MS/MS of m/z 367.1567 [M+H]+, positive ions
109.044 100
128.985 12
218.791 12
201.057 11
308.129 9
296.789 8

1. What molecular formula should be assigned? C20H19FN4O2
2. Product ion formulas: 109.044 C7H6F+
3. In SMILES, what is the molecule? Cc1c(C(=O)O)nnn1-c1cccc2c1CCN(Cc1ccccc1F)C2
4. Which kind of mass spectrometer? Bruker timsTOF Pro 2
5. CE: 60 eV
6. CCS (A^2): 205.8
